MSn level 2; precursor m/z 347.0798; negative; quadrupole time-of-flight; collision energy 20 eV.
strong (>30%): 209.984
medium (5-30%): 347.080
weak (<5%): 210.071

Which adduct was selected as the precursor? [M-H]-
Neutral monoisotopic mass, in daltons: 348.0868
Formulas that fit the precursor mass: C13H15F3N4O2S (+0.8 ppm), C15H14ClFN6O (-8.9 ppm), C7H16Cl2F2N10 (-9.7 ppm); 108 CHNOPSFCl formulas within 10 ppm
Determine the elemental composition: C13H15F3N4O2S
What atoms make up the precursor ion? C13H14F3N4O2S-
Write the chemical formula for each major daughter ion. 209.984 C6H3F3NO2S-
Connectivity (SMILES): Cc1nnc(C(NS(=O)(=O)c2cc(F)c(F)c(F)c2)C(C)C)[nH]1
Name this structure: 3,4,5-trifluoro-N-[2-methyl-1-(5-methyl-4H-1,2,4-triazol-3-yl)propyl]benzene-1-sulfonamide
